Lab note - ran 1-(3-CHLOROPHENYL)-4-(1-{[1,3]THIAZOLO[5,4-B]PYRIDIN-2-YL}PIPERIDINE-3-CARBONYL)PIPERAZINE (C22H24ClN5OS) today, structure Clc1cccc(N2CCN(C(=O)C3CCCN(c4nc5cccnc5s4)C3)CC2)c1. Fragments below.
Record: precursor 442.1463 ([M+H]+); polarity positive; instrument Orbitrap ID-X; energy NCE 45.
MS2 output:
m/z 246.0698:100% [C12H12N3OS+]  94.0651:25% [C6H8N+]  153.0117:17%  218.0749:12% [C11H12N3S+]  228.0594:6% [C12H10N3S+]  197.0841:6% [C10H14ClN2+]  67.0541:5% [C5H7+]  53.0386:3% [C4H5+]  442.1457:3% [C22H25ClN5OS+]  42.0339:2% [C2H4N+]
